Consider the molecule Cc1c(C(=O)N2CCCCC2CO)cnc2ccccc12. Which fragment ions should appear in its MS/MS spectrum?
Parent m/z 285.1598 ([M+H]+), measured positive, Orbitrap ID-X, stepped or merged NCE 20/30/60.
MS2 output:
dominant (> 30 %): 115.054	116.107 [C6H14NO+]	142.065 [C10H8N+]	170.060 [C11H8NO+]	285.160 [C17H21N2O2+]
intermediate (5–30 %): 98.096 [C6H12N+]	144.081 [C10H10N+]	172.076 [C11H10NO+]
minor (≤ 5 %): 44.049 [C2H6N+]	81.070 [C6H9+]
